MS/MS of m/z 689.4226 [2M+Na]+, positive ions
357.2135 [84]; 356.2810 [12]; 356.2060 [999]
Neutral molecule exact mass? 333.2165
Formula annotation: C17H27N5O2
Ion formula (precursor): C34H54N10NaO4+
Fragmentation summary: 356.2060 C17H27N5NaO2+
MS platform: Bruker timsTOF Pro 2
CE: 20/40/60 eV combined
CCS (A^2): 267.2
